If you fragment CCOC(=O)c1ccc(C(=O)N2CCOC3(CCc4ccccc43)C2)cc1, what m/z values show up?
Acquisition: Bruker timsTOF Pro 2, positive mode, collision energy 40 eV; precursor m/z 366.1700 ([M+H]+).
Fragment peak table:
103.0185:2[C7H3O+] 121.0291:9[C7H5O2+] 127.0551:3[C10H7+] 128.0629:10[C10H8+] 129.0706:34[C10H9+] 149.0243:74[C8H5O3+] 177.0551:100[C10H9O3+] 193.0503:6 221.0820:9[C12H13O4+]
